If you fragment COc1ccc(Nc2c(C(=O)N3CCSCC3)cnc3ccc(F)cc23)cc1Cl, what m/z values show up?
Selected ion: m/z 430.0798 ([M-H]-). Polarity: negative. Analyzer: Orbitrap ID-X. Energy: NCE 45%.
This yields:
102.0382[3] [C4H8NS-]
140.0036[10]
140.9988[13]
167.0144[31]
213.0472[10]
214.0426[6]
288.0622[4]
311.0396[3] [C17H9ClFN2O-]
312.0109[3]
313.0194[7] [C16H7ClFN2O2-]
340.0305[3] [C17H8ClFN3O2-]
351.0861[4]
354.0463[8] [C18H13ClN3OS-]
355.0540[100]
356.0618[93] [C18H12ClFN3O2-]
370.0776[20] [C19H17ClN3OS-]
379.0801[3] [C20H14FN3O2S-]
382.0775[3] [C20H14ClFN3O2-]
415.0580[39] [C20H15ClFN3O2S-]
